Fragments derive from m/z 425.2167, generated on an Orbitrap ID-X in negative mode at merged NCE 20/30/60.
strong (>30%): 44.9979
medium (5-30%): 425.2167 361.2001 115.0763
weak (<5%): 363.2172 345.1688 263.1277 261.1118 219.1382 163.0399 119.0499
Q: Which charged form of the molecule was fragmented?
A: [M+HCOO]-
Q: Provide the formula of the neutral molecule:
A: C21H32O6
Q: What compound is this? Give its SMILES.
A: OC12COC(=O)C1=CC(OC(=O)CCCCC)C1C(C)(C)C(O)CCC12C
